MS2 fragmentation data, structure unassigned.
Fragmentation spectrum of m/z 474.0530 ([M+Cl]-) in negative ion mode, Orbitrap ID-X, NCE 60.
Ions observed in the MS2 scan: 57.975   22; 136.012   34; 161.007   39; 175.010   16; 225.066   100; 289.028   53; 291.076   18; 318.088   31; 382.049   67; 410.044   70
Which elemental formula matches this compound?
C21H17N3O6S
Translate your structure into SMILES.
CN1C(=O)c2cc(S(=O)(=O)Nc3ccc4c(c3)OCCO4)ccc2Oc2cccnc21
